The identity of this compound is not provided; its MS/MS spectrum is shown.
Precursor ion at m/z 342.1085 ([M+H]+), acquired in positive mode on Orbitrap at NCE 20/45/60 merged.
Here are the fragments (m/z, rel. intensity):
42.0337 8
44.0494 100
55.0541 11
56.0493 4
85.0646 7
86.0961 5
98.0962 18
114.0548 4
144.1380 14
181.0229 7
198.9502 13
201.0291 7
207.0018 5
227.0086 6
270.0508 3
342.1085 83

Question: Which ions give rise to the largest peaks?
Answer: 181.0229 C8H6FN2S+; 98.0962 C6H12N+; 55.0541 C4H7+; 44.0494 C2H6N+; 42.0337 C2H4N+
Question: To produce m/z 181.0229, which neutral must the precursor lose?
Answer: C7H12FNO2
Question: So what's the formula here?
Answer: C15H17F2N3O2S
Question: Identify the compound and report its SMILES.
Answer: CN(CC1(C)COC1)C(=O)Nc1cccc2nc(C(F)F)sc12
